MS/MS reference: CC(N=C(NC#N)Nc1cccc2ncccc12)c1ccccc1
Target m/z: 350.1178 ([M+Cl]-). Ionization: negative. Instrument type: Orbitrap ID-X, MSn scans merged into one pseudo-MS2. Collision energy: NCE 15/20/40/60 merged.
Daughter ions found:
314.1398:999 143.0612:580 41.0142:347
